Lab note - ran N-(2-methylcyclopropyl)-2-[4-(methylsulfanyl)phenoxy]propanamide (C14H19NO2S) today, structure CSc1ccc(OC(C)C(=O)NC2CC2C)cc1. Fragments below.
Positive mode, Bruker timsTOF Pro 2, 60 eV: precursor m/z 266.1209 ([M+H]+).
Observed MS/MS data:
BEGIN PEAKS
152.0295  5 "C8H8OS+"
151.0217  7 "C8H7OS+"
140.0300  10 "C7H8OS+"
137.0064  5 "C7H5OS+"
134.0187  6 "C8H6S+"
125.0062  100 "C6H5OS+"
124.0348  12 "C7H8S+"
123.0267  13 "C7H7S+"
120.0567  4 "C8H8O+"
112.0768  11 "C6H10NO+"
108.0033  39 "C6H4S+"
97.0110  29 "C5H5S+"
96.0453  4 "C5H6NO+"
91.0548  66 "C7H7+"
84.0810  4 "C5H10N+"
84.0452  5 "C4H6NO+"
81.9880  8
81.0338  14 "C5H5O+"
79.0548  33 "C6H7+"
77.0390  58 "C6H5+"
END PEAKS
CCS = 245.6
